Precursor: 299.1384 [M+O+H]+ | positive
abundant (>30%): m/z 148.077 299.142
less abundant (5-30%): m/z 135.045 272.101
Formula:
C17H18N2O2
Assign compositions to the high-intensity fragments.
148.077 C9H10NO+, 135.045 C8H7O2+
Rings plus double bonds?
10
Proposed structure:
O=C(O)c1ccc(CN2CCCC2c2ccncc2)cc1
Instrument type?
Bruker timsTOF Pro 2
CE:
20 eV
CCS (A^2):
175.5
